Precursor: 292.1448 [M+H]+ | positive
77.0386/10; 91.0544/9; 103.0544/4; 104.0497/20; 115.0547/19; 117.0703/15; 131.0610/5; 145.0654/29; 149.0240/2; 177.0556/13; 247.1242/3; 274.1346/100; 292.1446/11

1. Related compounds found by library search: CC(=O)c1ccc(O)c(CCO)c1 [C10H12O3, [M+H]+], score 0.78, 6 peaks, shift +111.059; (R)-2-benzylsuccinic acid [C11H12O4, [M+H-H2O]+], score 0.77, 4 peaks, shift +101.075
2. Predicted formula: C18H17N3O
3. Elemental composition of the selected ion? C18H18N3O+
4. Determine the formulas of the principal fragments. 274.1346 C18H16N3+, 145.0654 C10H9O+, 104.0497 C7H6N+
5. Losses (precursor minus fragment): H2O (water) to 274.1346
6. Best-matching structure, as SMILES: c1cc2c(cc1C(=O)Nc1ccc(C)c3cn[nH]c13)CCC2
7. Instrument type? Bruker timsTOF Pro 2
8. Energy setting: 20/40/60 eV combined
9. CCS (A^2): 172.7
